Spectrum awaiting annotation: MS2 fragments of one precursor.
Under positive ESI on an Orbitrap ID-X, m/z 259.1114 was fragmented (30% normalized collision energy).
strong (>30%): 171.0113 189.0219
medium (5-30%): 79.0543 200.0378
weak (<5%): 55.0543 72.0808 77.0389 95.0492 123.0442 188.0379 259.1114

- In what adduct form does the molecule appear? [M+H]+
- Calc. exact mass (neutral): 258.1038
- Ion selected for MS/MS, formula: C11H19N2O3S+
- Note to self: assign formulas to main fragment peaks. 200.0378 C8H10NO3S+; 171.0113 C7H7O3S+; 79.0543 C6H7+; 55.0543 C4H7+
- Composition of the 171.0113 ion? C7H7O3S+
- What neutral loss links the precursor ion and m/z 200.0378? C3H9N
- What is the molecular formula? C11H18N2O3S
- Double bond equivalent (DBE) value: 4
- What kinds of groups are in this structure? methoxy; primary amine; sulfonamide; benzene ring
- Structure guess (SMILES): COc1ccccc1S(=O)(=O)NCCC(C)N
